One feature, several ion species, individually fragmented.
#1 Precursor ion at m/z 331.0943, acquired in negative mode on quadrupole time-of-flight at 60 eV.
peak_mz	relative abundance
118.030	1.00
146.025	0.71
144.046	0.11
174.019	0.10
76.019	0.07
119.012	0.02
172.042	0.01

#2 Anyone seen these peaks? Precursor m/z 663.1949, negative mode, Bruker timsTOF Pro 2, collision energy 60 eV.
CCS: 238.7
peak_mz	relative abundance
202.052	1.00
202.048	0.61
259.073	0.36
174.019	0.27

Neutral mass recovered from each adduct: 332.1016 from 331.0943 as [M-H]-; 332.1011 from 663.1949 as [2M-H]-.
Question: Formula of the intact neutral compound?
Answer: C16H16N2O6
Question: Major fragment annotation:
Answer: from the [2M-H]- precursor, 259.073 C13H11N2O4-, 202.052 C11H8NO3-, 174.019 C9H4NO3-
Question: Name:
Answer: 3-{1-[5-(2,3-dihydro-1,4-benzodioxin-6-yl)-1,3-oxazol-4-yl]-N-methylformamido}propanoic acid
Question: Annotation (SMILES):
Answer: CN(CCC(=O)O)C(=O)c1ncoc1-c1ccc2c(c1)OCCO2
